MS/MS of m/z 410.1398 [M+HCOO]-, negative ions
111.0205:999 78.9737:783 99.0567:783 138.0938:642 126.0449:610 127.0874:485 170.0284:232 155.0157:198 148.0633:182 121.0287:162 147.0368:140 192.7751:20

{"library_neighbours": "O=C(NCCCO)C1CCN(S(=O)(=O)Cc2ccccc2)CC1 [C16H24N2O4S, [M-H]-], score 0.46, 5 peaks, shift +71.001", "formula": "C17H23N3O4S", "precursor_ion": "C18H24N3O6S-", "smiles": "NC(=O)C1(NC(=O)C2CCCN(S(=O)(=O)Cc3ccccc3)C2)CC1", "instrument": "Bruker timsTOF Pro 2", "collision_energy": "60 eV", "ccs": "191.2"}
